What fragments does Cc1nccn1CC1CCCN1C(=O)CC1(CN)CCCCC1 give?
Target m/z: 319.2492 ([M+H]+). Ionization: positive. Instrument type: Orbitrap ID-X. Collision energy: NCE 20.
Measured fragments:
Minor [0-5%] at m/z 83.0603 [C4H7N2+].
Intermediate [5-30%] at m/z 166.1341 [C9H16N3+],220.1700 [C14H22NO+],237.1966 [C14H25N2O+].
Dominant [30-100%] at m/z 84.0807 [C5H10N+],319.2496 [C18H31N4O+].
